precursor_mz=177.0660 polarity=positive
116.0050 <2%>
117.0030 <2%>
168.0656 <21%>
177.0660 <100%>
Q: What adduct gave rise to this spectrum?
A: [M+H]+
Q: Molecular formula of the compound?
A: C9H8N2O2
Q: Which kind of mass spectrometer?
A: Orbitrap ID-X
Q: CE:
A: NCE 20%
